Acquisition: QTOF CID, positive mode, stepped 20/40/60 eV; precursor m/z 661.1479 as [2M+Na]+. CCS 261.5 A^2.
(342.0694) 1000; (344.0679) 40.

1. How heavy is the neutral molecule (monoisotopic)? 319.0791
2. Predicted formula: C15H14FN3O2S
